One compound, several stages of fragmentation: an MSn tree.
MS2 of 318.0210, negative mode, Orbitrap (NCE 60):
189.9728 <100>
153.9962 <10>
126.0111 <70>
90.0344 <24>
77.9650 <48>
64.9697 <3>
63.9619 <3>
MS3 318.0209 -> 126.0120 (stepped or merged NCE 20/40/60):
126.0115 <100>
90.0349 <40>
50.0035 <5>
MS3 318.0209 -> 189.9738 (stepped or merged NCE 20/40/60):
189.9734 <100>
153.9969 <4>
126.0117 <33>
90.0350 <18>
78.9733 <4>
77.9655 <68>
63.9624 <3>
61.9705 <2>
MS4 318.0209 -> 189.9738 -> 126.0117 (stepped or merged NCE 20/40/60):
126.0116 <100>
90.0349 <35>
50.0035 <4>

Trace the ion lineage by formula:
C12H13ClNO5S- -(C6H8O3)-> C6H5ClNO2S-
adduct	[M-H]-
formula	C12H14ClNO5S
smiles	O=C(O)C1(O)CCCN(S(=O)(=O)c2ccccc2Cl)C1
